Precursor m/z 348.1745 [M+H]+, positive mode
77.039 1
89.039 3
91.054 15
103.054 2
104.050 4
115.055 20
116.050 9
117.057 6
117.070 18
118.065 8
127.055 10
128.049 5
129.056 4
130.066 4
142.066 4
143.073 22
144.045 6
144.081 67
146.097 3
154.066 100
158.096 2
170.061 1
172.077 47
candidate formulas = C9H27FN7O2PS (+1.1 ppm), C18H25N3O2S (+1.4 ppm), C17H27ClFNO3 (+2.5 ppm), C10H21F4N7O2 (-5.9 ppm), C15H26ClF4NO (+9.6 ppm); 51 CHNOPSFCl formulas within 10 ppm
formula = C18H25N3O2S
fragments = 172.077 C11H10NO+; 154.066 C11H8N+; 144.081 C10H10N+
smiles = CCn1c(C(=O)N2CCN(CCS(C)=O)CC2)cc2ccccc21
instrument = Bruker timsTOF Pro 2
collision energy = 60 eV
ccs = 189.9
